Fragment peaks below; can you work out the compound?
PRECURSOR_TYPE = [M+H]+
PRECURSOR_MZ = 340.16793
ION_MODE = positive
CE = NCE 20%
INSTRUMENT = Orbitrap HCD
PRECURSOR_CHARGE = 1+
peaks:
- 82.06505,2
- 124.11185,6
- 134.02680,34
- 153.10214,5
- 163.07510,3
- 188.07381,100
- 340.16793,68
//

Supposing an [M+H]+ ion, M works out to 340.16793 - 1.0073 = 339.1607 Da.
Formula: C16H25N3O3S, -3.0 ppm, RDBE 6 (one of 23 candidates at 5 ppm).
Product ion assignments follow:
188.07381 C8H14NO2S+, loss of C8H12N2O
153.10214 C8H13N2O+, loss of C8H13NO2S
134.02680 C4H8NO2S+, loss of C12H18N2O
Explained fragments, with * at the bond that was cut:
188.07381 *CC1CCN(S(=O)(=O)C2CC2)C1
153.10214 *Oc1ccc(C(C)(C)C)nn1
Candidate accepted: CC(C)(C)c1ccc(OCC2CCN(S(=O)(=O)C3CC3)C2)nn1, C16H25N3O3S.
